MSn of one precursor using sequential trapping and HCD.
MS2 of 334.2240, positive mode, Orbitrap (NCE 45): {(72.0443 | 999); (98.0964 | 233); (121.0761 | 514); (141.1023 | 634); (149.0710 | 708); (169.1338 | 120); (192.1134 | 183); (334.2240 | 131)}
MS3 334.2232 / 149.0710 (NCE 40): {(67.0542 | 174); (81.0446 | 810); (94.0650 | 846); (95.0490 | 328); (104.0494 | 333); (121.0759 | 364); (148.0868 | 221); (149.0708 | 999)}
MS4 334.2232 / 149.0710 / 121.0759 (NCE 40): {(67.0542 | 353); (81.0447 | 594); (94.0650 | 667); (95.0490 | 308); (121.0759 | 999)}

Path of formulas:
C17H28N5O2+, minus C9H19N3O gives C8H9N2O+, minus CO gives C7H9N2+
- Which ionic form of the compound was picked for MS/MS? [M+H]+
- Suggest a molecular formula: C17H27N5O2
- Proposed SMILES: CN(C)C(=O)N1CCN(C(=O)C2CCn3cncc3C2)C(C)(C)C1
